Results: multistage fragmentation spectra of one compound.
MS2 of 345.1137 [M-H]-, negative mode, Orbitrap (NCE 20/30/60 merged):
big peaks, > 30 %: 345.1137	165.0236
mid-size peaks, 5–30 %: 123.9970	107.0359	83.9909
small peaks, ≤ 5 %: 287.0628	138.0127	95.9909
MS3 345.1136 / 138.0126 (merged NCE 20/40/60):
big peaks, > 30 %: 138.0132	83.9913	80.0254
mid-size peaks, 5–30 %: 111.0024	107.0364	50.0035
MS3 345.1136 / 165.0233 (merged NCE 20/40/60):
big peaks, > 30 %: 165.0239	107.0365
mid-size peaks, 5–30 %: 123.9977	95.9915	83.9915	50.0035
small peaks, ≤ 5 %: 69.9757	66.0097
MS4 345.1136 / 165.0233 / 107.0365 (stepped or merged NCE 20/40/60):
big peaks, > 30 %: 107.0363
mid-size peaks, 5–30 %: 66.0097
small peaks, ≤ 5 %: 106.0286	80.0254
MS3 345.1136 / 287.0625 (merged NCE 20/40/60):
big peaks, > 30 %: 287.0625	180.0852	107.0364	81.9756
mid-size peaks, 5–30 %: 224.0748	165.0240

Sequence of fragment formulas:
C15H17N6O2S-, minus C9H12N2O2 gives C6H5N4S-, minus C2H2S gives C4H3N4-
C15H17N6O2S-, minus C2H6N2 gives C13H11N4O2S-
{"formula": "C15H18N6O2S", "smiles": "O=C1CCC(NC(=O)Nc2cn[nH]c2-c2nccs2)C2(CCC2)N1"}
